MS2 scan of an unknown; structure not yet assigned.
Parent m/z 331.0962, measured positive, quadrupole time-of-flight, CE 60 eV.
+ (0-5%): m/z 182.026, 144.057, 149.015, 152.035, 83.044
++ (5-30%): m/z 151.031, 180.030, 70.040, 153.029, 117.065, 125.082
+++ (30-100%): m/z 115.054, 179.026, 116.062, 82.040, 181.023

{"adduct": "[M+H]+", "formula": "C16H15ClN4O2", "smiles": "Cc1c(Cl)ccc2c(CC(=O)N3CCn4cnnc4C3)coc12"}
